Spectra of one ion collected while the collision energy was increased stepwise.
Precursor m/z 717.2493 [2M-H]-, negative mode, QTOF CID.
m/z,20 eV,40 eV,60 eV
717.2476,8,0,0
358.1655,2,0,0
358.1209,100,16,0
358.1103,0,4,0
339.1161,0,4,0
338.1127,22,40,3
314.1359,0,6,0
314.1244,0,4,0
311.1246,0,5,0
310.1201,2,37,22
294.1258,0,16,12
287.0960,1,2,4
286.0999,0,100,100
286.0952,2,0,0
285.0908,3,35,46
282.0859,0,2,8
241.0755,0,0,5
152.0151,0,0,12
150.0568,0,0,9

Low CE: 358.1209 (C18H17FN3O4-) most intense. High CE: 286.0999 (C15H13FN3O2-) most intense.
{"fragments": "358.1209 C18H17FN3O4-, 310.1201 C17H16N3O3-, 286.0999 C15H13FN3O2-, 152.0151 C7H3FNO2-", "formula": "C18H18FN3O4", "smiles": "CC(Oc1ccc(NC(=O)C2CCc3ncncc3C2)cc1F)C(=O)O"}
